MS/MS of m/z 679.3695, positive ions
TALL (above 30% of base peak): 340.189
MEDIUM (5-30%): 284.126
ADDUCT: [2M+H]+
NEUTRAL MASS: 339.1808
FORMULA: C17H21N7O
SMILES: C(C)(C)(C)n1nc(C(=O)Nc2cccc(-c3nnnn3C)c2)cc1C
NAME: 1-tert-butyl-5-methyl-N-[3-(1-methyl-1H-1,2,3,4-tetrazol-5-yl)phenyl]-1H-pyrazole-3-carboxamide
INSTRUMENT: Bruker timsTOF Pro 2
COLLISION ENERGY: 20 eV
CCS: 269.0
